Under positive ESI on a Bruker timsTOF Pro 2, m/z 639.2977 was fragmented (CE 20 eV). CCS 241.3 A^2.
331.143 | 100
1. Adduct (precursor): [2M+Na]+
2. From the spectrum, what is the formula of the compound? C16H21FN2O3
3. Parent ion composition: C32H42F2N4NaO6+
